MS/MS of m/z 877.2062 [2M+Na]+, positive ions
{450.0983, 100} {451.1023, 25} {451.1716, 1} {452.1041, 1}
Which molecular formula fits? C22H21NO6S
Which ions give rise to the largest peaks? 450.0983 C22H21NNaO6S+
Instrument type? Bruker timsTOF Pro 2
Energy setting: 60 eV
CCS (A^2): 287.4
